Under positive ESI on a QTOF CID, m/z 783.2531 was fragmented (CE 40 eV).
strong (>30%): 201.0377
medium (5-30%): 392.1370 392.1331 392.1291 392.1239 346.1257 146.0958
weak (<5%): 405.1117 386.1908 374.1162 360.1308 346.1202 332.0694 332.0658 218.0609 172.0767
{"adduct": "[2M+H]+", "neutral_mass": "391.1231", "formula": "C20H19F2NO5", "smiles": "c1cccc(C2CCC(C(=O)O)N2C(=O)c2ccc(OC)c(OC(F)F)c2)c1"}
